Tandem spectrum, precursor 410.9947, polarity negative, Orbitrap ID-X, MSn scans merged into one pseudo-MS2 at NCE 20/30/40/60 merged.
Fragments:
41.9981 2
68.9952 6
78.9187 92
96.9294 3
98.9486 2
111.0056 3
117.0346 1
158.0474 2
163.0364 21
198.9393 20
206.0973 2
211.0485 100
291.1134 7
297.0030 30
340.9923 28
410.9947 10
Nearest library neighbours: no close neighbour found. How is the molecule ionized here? [M-H]-. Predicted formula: C17H12BrF3N2O2. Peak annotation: 340.9923 C16H10BrN2O2-, 297.0030 C15H10BrN2-, 211.0485 C10H6F3N2-, 78.9187 Br-, 68.9952 CF3-. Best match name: 1-benzoyl-3-(3-bromophenyl)-5-(trifluoromethyl)-4,5-dihydro-1H-pyrazol-5-ol. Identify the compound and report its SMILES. c1cccc(C(=O)N2N=C(c3cccc(Br)c3)CC2(O)C(F)(F)F)c1.
